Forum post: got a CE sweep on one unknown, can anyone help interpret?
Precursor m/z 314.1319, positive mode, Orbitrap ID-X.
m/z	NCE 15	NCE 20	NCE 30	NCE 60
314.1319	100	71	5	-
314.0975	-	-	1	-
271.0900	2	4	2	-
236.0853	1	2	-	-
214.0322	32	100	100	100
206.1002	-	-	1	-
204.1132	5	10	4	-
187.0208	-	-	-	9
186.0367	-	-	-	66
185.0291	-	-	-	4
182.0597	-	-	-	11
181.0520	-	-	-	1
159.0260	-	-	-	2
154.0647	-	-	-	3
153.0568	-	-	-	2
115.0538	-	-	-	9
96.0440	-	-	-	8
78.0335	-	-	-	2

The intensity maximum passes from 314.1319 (C17H20N3OS+) at low energy to 214.0322 (C12H8NOS+) at high energy.
- Adduct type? [M+H]+
- Fragmentation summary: 214.0322 C12H8NOS+, 204.1132 C11H14N3O+, 186.0367 C11H8NS+
- what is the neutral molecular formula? C17H19N3OS
- Please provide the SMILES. CN1CCN(C(=O)c2cccnc2Sc2ccccc2)CC1
